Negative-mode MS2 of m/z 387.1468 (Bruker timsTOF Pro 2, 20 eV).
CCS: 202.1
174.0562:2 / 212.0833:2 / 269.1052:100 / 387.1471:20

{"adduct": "[M-H]-", "neutral_mass": "388.1535", "formula": "C22H20N4O3", "name": "3-[2-(2-phenylacetamido)acetamido]-N-(pyridin-2-yl)benzamide", "smiles": "O=C(Cc1ccccc1)NCC(=O)Nc1cccc(C(=O)Nc2ccccn2)c1"}
